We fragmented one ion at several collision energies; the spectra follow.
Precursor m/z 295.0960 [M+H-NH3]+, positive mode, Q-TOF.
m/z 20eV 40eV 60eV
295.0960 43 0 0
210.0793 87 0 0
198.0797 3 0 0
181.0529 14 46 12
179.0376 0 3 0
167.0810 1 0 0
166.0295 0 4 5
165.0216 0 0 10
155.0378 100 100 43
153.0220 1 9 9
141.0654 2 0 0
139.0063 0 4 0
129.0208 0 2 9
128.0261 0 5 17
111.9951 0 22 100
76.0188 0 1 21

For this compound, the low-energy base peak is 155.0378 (C7H8ClN2+) and the high-energy base peak is 111.9951 (C5H3ClN+).
- State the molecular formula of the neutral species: C13H18ClN5O2
- Any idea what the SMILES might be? NC(=O)NC(=O)CCN1CCN(c2cc(Cl)ccn2)CC1
- Record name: {3-[4-(4-chloropyridin-2-yl)piperazin-1-yl]propanoyl}urea
